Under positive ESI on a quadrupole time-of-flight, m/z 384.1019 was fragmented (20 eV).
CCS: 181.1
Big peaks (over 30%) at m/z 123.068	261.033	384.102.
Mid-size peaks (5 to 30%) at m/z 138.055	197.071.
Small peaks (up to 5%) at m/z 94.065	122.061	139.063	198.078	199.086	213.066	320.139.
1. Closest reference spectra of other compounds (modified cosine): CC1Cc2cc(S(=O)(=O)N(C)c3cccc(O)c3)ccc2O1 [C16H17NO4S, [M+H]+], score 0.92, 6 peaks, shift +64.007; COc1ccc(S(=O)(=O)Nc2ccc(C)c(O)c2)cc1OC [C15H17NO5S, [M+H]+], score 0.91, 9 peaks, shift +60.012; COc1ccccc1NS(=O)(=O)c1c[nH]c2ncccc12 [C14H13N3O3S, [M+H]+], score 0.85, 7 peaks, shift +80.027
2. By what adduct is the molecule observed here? [M+H]+
3. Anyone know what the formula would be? C19H17N3O4S
4. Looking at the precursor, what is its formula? C19H18N3O4S+
5. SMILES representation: COc1cccc(NS(=O)(=O)c2ccc(NC(=O)c3ccncc3)cc2)c1
6. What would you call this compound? N-{4-[(3-methoxyphenyl)sulfamoyl]phenyl}pyridine-4-carboxamide
